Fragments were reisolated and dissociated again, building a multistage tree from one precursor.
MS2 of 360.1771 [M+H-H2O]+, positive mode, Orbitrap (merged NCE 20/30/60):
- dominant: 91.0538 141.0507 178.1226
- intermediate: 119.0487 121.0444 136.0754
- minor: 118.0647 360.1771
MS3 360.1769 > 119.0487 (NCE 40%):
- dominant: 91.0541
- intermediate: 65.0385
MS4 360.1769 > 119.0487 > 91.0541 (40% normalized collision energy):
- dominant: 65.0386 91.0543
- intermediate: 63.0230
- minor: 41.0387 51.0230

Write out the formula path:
C21H24F2NO2+ -(C13H17F2NO)-> C8H7O+ -(CO)-> C7H7+
Question: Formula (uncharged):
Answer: C21H25F2NO3
Question: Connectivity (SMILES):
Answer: CC(C)Oc1ccc(C(O)CNC(=O)CC(C)c2ccc(F)cc2F)cc1
